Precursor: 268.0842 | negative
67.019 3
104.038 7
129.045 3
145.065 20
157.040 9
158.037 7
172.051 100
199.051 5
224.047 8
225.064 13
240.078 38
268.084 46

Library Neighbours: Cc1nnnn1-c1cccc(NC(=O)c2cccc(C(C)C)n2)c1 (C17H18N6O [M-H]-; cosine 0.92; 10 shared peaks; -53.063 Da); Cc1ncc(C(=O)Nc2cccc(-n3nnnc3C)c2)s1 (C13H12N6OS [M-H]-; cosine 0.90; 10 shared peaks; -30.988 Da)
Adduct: [M-H]-
Formula: C13H11N5O2
Smiles: n1(-c2cccc(NC(=O)c3ccco3)c2)nnnc1C
Instrument: Bruker timsTOF Pro 2
Collision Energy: stepped 20/40/60 eV
Ccs: 161.7
